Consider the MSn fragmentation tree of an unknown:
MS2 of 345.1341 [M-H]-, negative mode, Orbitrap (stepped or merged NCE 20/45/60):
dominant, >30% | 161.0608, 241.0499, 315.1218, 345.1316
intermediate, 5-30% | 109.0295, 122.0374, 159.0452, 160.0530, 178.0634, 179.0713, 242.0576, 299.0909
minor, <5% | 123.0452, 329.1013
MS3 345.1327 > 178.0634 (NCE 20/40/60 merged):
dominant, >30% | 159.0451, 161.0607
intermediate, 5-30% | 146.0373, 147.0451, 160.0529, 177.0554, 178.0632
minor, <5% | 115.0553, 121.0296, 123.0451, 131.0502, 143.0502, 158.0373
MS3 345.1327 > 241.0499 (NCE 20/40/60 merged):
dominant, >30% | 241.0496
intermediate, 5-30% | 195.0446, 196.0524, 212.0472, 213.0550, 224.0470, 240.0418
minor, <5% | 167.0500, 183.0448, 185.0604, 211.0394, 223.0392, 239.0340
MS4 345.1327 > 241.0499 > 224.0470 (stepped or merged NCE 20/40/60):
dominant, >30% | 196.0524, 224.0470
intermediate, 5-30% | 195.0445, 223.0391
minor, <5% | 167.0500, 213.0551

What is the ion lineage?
C19H21O6- -(C9H11O3)-> C10H10O3-
FORMULA	C19H22O6
CLASS	Lignans, neolignans and related compounds > Furanoid lignans > Tetrahydrofuran lignans
NP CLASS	Shikimates and Phenylpropanoids; Lignans
SMILES	COc1cc(CC2COC(c3ccc(O)c(O)c3)C2CO)ccc1O
NAME	Taxiresinol
